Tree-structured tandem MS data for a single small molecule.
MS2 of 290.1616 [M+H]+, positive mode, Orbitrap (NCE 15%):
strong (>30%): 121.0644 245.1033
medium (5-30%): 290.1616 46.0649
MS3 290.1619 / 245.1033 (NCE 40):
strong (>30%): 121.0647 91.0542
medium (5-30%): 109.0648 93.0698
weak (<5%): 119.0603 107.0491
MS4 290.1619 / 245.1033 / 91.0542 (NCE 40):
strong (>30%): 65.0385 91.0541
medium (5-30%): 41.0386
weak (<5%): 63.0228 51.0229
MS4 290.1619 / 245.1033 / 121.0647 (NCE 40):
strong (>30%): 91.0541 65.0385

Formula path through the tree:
C14H20N5O2+, minus C2H7N gives C12H13N4O2+, minus C5H6N4O2 gives C7H7+
C14H20N5O2+, minus C2H7N gives C12H13N4O2+, minus C4H4N4O gives C8H9O+
FORMULA: C14H19N5O2
SMILES: c1(OC)ccccc1Cn1cc(CNC(=O)N(C)C)nn1
